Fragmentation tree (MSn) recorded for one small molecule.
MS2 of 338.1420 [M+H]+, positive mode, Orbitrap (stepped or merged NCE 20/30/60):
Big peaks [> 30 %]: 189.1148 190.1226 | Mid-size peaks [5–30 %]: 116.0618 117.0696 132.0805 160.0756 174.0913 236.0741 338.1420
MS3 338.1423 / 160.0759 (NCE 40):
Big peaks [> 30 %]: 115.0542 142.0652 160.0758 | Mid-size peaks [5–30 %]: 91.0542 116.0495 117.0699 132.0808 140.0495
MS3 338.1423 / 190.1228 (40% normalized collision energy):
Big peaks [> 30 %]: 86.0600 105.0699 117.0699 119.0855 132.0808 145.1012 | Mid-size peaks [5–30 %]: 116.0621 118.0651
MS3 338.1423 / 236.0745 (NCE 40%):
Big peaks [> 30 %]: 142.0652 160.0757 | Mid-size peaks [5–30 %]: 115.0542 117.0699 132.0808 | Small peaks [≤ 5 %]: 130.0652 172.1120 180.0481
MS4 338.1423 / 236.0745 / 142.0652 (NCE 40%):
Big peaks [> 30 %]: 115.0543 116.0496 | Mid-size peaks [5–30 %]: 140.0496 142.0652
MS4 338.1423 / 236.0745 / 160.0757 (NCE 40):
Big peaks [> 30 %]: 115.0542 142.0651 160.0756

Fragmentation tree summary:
C17H24NO4S+, minus C7H14O3S gives C10H10NO+
C17H24NO4S+, minus C5H8O3S gives C12H16NO+
C17H24NO4S+, minus C5H10O2 gives C12H14NO2S+, minus C2H6O2S gives C10H8N+
C17H24NO4S+, minus C5H10O2 gives C12H14NO2S+, minus C2H4OS gives C10H10NO+
Question: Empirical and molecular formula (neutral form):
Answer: C17H23NO4S
Question: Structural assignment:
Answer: O=S(=O)(C1CCOCC1)C(C)C(=O)N1CCc2ccccc2C1
